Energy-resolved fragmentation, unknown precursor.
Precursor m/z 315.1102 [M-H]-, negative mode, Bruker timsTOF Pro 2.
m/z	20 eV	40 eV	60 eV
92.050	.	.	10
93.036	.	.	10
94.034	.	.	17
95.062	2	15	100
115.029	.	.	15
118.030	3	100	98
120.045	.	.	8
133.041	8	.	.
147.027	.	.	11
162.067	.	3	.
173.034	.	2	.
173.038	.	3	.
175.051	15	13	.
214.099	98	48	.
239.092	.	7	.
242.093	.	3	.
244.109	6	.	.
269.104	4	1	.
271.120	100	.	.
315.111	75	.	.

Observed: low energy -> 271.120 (C14H15N4O2-) base peak; high energy -> 95.062 (C5H7N2-) base peak.
formula: C15H16N4O4
smiles: Cc1cc(C(=O)Nc2ccc(C(=O)NCC(=O)O)cc2)n(C)n1
